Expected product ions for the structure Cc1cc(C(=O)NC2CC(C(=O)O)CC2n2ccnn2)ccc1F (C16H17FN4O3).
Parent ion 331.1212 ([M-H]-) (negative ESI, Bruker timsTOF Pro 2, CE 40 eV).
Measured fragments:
mz,intensity,formula
68.0255,11,C2H2N3-
109.0460,9,C7H6F-
114.0354,6,C8H4N-
121.0778,6,
134.0412,52,C8H5FN-
149.0722,8,C8H9N2O-
152.0518,100,C8H7FNO-
176.0524,7,C10H7FNO-
193.0786,15,
218.0993,6,C13H13FNO-
231.1298,9,
257.1092,9,
Ion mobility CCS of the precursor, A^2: 177.9
